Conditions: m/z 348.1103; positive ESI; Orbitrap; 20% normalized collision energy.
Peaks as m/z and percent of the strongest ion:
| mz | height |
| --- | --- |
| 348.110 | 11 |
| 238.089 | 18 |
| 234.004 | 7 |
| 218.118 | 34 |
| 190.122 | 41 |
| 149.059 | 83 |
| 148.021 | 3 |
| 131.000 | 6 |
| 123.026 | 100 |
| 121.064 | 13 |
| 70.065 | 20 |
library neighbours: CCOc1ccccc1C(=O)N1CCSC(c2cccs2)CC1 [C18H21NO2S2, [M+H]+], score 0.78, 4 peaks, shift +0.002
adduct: [M+H]+
formula: C17H18ClN3O3
diagnostic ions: 70.065 = pyrrolinium (proline/pyrrolidine immonium)
smiles: Cc1ccccc1OCC(=O)N1CCC(Oc2ncc(Cl)cn2)C1
